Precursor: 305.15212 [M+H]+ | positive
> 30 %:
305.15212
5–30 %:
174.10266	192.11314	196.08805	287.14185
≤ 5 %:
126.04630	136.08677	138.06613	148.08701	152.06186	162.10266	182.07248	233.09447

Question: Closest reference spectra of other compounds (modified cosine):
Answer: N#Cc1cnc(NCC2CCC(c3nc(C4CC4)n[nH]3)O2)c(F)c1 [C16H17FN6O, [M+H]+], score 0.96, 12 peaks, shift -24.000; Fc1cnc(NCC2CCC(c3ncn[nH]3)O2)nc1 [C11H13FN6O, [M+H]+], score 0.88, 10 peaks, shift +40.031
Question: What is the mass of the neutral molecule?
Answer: 304.1448
Question: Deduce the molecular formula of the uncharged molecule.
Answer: C14H17FN6O
Question: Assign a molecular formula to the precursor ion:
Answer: C14H18FN6O+
Question: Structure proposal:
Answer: Fc1cnc(NCC2CCC(c3nc(C4CC4)n[nH]3)O2)nc1
Question: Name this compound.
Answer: N-{[(2R,5S)-5-(3-cyclopropyl-1H-1,2,4-triazol-5-yl)oxolan-2-yl]methyl}-5-fluoropyrimidin-2-amine
Question: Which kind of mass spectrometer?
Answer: Orbitrap ID-X
Question: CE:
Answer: NCE 20
